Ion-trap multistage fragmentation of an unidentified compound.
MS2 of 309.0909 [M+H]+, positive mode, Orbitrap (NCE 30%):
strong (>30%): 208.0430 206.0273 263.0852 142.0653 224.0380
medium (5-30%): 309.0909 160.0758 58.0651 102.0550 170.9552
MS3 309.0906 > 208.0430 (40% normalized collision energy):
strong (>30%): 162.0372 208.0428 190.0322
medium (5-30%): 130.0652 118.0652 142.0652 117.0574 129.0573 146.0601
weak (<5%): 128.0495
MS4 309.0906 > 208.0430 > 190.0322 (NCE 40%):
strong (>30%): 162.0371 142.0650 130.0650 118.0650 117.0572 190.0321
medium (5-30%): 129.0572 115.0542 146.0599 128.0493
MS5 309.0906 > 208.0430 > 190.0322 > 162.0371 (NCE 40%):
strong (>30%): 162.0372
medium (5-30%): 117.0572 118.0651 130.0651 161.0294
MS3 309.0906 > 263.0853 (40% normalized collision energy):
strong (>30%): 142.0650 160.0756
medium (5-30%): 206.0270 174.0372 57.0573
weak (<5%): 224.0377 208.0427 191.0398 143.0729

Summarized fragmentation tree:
C14H17N2O4S+ -(C4H7NO2)-> C10H10NO2S+ -(H2O)-> C10H8NOS+ -(CO)-> C9H8NS+
C14H17N2O4S+ -(CH2O2)-> C13H15N2O2S+
What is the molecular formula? C14H16N2O4S
Structure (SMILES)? Cc1cc(S(=O)(=O)N(C)C(C)C(=O)O)c2ncccc2c1
